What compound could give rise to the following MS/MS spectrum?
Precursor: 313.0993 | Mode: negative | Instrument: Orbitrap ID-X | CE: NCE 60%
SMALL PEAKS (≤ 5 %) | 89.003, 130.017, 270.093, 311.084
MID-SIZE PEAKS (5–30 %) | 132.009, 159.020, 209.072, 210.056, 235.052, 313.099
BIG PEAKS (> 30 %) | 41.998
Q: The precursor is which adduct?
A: [M-H]-
Q: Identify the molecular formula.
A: C20H14N2O2
Q: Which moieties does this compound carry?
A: amide; benzene ring
Q: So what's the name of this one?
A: N-(2-phenyl-1,3-benzoxazol-6-yl)benzamide
Q: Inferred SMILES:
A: O=C(Nc1ccc2nc(-c3ccccc3)oc2c1)c1ccccc1
